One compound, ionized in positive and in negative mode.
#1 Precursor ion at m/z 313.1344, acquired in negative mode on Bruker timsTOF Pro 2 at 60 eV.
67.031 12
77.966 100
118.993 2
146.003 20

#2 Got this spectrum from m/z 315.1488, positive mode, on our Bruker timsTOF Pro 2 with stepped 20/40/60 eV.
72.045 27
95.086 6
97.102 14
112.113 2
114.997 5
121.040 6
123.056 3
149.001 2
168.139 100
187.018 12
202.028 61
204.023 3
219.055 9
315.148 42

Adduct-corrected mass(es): 314.1417 from 313.1344 as [M-H]-, 314.1415 from 315.1488 as [M+H]+.
Which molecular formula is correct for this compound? C13H22N4O3S. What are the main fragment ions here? from the [M-H]- precursor, 146.003 C3H4N3O2S-, 77.966 NO2S-, 67.031 C3H3N2-. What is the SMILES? CC1CCCC(NC(=O)CCn2cc(S(N)(=O)=O)cn2)C1. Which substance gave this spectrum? N-(3-methylcyclohexyl)-3-(4-sulfamoyl-1H-pyrazol-1-yl)propanamide.
